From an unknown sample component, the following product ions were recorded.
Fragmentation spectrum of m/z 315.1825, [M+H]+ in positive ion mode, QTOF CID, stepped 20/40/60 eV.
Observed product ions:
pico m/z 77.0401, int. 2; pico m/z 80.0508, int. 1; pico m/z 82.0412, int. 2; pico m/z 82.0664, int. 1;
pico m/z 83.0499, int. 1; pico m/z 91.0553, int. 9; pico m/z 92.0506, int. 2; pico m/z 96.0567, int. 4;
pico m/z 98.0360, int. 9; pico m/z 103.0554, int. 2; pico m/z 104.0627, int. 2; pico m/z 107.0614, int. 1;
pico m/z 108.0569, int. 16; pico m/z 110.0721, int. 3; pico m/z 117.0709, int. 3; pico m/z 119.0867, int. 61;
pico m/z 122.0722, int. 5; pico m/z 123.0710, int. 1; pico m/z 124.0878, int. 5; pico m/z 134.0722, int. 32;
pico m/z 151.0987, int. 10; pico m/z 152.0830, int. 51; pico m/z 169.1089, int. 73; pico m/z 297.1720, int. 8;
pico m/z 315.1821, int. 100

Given [M+H]+, one obtains M = 315.1825 - 1.0073 = 314.1752 Da.
With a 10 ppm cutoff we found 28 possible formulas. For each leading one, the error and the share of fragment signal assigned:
C14H23FN4O3 -0.6 ppm, 100%
C10H22N10S +0.8 ppm, 95%
C17H22N4O2 +3.0 ppm, 100%
C14H26N4O2S -7.7 ppm, 97%
C10H19FN10O +7.9 ppm, 100%
Tie-break: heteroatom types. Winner C17H22N4O2 (+3.0 ppm, RDBE 9); runner-up C14H23FN4O3 needs more element kinds.
Peak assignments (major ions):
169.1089 C7H13N4O+, loss of C10H10O
152.0830 C7H10N3O+, loss of C10H13NO
151.0987 C7H11N4+, loss of C10H12O2
134.0722 C7H8N3+, loss of C10H15NO2
119.0867 C9H11+, loss of C8H12N4O2
108.0569 C5H6N3+, loss of C12H17NO2
91.0553 C7H7+, loss of C10H16N4O2; benzyl/tropylium
Cleavage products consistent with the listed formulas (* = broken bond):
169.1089 *NCC1CCC(c2ncn[nH]2)O1
152.0830 *CC1CCC(c2ncn[nH]2)O1
119.0867 *Cc1ccc(C)c(C)c1
108.0569 *CCC(*)c1ncn[nH]1
Correct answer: Cc1ccc(CC(=O)NCC2CCC(c3ncn[nH]3)O2)cc1C with formula C17H22N4O2
